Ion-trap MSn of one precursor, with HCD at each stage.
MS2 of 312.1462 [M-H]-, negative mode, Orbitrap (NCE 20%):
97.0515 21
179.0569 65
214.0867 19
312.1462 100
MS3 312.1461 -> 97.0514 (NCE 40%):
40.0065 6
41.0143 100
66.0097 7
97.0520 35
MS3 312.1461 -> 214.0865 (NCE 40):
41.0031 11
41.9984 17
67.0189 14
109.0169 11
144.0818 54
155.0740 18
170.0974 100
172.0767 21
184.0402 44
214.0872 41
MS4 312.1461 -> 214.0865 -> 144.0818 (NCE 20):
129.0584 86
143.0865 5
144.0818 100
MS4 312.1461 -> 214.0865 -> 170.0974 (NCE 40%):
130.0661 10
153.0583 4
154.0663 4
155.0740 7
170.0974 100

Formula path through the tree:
C16H18N5O2- -(C13H13NO2)-> C3H5N4-
C16H18N5O2- -(C3H6N4)-> C13H12NO2- -(C3H2O2)-> C10H10N-
C16H18N5O2- -(C3H6N4)-> C13H12NO2- -(CO2)-> C12H12N-
{"formula": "C16H19N5O2", "smiles": "CCc1ccccc1N1CC(C(=O)Nc2n[nH]c(C)n2)CC1=O"}
